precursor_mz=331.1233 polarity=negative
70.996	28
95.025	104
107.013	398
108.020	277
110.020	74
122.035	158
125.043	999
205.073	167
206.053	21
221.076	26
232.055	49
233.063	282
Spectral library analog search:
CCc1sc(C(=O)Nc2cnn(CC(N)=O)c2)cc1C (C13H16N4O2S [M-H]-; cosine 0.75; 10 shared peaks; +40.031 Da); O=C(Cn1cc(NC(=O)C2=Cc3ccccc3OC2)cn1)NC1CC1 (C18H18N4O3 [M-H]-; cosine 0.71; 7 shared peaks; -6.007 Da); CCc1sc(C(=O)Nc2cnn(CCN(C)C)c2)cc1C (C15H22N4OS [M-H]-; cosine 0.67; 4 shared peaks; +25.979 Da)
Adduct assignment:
[M-H]-
What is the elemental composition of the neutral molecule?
C16H20N4O2S
In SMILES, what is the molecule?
CCc1sc(C(=O)Nc2cnn(CC(=O)NC3CC3)c2)cc1C
Which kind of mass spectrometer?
Bruker timsTOF Pro 2
Collision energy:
40 eV
CCS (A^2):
190.1
